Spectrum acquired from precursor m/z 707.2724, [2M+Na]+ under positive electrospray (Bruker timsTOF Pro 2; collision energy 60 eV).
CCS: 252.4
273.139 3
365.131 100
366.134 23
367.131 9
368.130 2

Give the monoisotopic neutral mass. 342.1413
Suggest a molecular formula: C16H23FN2O3S
